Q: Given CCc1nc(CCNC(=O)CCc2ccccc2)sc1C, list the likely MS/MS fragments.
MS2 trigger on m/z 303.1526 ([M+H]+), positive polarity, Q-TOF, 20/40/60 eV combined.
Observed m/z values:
91.0547 2% C7H7+, 105.0706 6% C8H9+, 138.0379 2% C7H8NS+, 139.0460 11% C7H9NS+, 142.0694 8% C7H12NS+, 154.0698 100% C8H12NS+, 171.0965 5% C8H15N2S+, 303.1528 33% C17H23N2OS+
Ion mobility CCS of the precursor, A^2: 167.6
